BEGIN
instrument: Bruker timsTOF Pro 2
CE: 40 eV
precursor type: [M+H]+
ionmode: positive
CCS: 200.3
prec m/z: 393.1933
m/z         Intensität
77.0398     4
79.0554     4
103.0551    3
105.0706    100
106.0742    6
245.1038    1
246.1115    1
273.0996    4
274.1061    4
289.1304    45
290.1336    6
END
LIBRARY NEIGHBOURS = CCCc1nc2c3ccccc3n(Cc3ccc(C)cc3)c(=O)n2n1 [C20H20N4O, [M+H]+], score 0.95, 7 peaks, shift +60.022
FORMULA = C22H24N4O3
RDBE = 13
SMILES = CCCc1nc2c3cc(OC)c(OC)cc3n(Cc3ccc(C)cc3)c(=O)n2n1
